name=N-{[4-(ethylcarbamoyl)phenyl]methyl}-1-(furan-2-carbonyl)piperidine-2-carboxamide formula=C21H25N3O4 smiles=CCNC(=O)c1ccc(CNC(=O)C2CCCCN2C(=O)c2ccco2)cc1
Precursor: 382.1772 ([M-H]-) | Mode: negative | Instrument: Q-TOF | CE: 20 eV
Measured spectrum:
{"peak_list": [[221.093, 999], [153.067, 910], [382.178, 430], [314.151, 294]]}
